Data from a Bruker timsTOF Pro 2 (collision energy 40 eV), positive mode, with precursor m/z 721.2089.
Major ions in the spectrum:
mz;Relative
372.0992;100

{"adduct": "[2M+Na]+", "formula": "C16H19N3O4S"}
